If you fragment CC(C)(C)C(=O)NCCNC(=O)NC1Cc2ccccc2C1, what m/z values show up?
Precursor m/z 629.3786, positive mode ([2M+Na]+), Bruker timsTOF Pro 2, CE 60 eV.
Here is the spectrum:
128.1075 10
155.0495 7
193.0959 8
326.1849 100
